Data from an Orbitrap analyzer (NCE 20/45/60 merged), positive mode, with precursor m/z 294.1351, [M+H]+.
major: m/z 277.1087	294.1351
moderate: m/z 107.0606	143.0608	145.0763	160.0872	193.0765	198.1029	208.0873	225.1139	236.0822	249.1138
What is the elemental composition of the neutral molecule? C16H15N5O. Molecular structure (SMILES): Cc1ccc2ncnc(N3Cc4nc(C)[nH]c(=O)c4C3)c2c1.
